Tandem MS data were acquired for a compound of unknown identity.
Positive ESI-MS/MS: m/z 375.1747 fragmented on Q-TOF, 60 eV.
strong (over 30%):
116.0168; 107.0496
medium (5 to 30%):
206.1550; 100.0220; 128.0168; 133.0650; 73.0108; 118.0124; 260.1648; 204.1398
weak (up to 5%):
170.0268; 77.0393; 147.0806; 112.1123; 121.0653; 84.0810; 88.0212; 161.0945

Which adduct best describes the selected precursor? [M+H]+. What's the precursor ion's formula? C20H27N2O3S+. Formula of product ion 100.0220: C4H6NS+. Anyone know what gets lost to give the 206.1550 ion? C7H7NO2S. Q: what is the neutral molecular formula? C20H26N2O3S. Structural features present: amide; phenol; benzene ring; piperidine; thiazole. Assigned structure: Cc1csc(=O)n1CCC(=O)N1CCC(CCc2ccc(O)cc2)CC1. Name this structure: 3-(3-{4-[2-(4-hydroxyphenyl)ethyl]piperidin-1-yl}-3-oxopropyl)-4-methyl-2,3-dihydro-1,3-thiazol-2-one.
